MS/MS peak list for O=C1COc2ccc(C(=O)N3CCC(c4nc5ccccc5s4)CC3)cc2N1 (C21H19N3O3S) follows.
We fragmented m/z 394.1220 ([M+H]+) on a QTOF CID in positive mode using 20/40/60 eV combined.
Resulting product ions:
	92.0499: I = 0.03 "C6H6N+"
	106.0290: I = 0.06 "C6H4NO+"
	148.0395: I = 0.18 "C8H6NO2+"
	176.0348: I = 1.00 "C9H6NO3+"
	394.1221: I = 0.20 "C21H20N3O3S+"
CCS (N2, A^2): 194.3
